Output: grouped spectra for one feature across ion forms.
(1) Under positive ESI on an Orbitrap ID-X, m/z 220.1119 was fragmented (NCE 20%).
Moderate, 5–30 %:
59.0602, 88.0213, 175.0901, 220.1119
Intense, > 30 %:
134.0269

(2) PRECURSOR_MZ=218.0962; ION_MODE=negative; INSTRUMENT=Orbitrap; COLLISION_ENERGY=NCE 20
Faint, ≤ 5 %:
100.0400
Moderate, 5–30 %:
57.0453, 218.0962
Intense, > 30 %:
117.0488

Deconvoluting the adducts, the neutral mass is 219.1046 from 220.1119 as [M+H]+, 219.1035 from 218.0962 as [M-H]-.
FORMULA: C8H17N3O2S
FRAGMENTS: from the [M+H]+ precursor, 175.0901 C7H15N2OS+; 134.0269 C4H8NO2S+; 88.0213 C3H6NS+; 59.0602 C2H7N2+
SMILES: C(C)(N)=NCCSCCC(N)C(=O)O
